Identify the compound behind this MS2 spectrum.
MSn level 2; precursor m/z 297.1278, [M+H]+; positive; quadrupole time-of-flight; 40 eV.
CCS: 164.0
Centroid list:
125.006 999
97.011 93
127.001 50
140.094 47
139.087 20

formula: C14H20N2O3S
smiles: COCCN1CCCN(C(=O)c2cscc2C)CC1=O
name: 1-(2-methoxyethyl)-4-(4-methylthiophene-3-carbonyl)-1,4-diazepan-2-one
